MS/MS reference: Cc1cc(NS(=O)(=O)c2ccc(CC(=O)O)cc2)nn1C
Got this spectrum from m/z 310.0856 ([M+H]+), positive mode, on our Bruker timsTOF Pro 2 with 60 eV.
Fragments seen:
# Intense
110.0715	111.0791
# Moderate
81.0448	83.0606	157.0763	158.0844
# Faint
68.0496	93.0450
CCS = 174.2
